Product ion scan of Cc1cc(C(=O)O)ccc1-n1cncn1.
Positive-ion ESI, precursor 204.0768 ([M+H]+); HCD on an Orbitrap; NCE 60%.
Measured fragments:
Peak: 65.0386 / 17.5; Peak: 70.0400 / 39.0 "C2H4N3+"; Peak: 77.0386 / 42.3 "C6H5+"; Peak: 79.0543 / 74.7 "C6H7+"; Peak: 89.0387 / 25.5 "C7H5+"; Peak: 91.0543 / 39.8 "C7H7+"; Peak: 95.0493 / 98.2 "C6H7O+"; Peak: 105.0449 / 20.1; Peak: 106.0653 / 15.7; Peak: 107.0494 / 100.0 "C7H7O+"; Peak: 118.0528 / 15.2; Peak: 131.0607 / 17.1
